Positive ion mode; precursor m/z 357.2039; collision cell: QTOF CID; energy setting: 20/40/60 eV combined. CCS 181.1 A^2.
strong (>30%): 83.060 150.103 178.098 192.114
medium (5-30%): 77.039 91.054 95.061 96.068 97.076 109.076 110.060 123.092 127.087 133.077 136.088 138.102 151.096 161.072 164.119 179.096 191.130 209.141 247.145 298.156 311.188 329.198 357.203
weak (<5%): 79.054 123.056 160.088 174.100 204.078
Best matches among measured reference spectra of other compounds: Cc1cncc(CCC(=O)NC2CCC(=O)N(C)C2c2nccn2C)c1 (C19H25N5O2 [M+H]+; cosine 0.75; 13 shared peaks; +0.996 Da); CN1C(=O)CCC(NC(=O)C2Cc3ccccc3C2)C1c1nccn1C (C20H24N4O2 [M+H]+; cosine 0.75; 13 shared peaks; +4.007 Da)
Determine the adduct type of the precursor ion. [M+H]+
What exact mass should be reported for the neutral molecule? 356.1961
Possible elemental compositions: C18H24N6O2 (+1.5 ppm), C10H28N8O4S (+3.4 ppm), C10H29ClN10S (-5.5 ppm); 49 CHNOPSFCl formulas within 10 ppm
Molecular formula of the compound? C18H24N6O2
Precursor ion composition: C18H25N6O2+
Predicted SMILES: C#CCCC1(CCC(=O)NC2CCC(=O)N(C)C2c2nccn2C)N=N1
